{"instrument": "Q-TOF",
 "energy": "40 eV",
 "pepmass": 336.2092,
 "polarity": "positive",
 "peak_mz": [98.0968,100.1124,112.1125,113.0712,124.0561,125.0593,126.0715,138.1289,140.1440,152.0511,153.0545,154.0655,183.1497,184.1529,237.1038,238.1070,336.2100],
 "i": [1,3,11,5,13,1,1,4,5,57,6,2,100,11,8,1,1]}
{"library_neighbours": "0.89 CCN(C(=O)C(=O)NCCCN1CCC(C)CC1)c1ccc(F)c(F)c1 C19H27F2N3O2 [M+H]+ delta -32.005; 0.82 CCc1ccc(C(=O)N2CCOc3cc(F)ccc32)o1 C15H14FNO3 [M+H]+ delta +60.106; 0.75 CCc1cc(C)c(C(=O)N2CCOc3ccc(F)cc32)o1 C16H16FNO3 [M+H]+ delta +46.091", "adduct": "[M+H]+", "neutral_mass": "335.2009", "formula": "C18H26FN3O2", "fragments": "237.1038 C12H14FN2O2+, 183.1497 C10H19N2O+, 152.0511 C8H7FNO+, 140.1440 C9H18N+, 138.1289 C9H16N+, 124.0561 C7H7FN+, 113.0712 C5H9N2O+, 112.1125 C7H14N+", "smiles": "CC1CCN(CCCNC(=O)C(=O)N(C)c2ccc(F)cc2)CC1"}
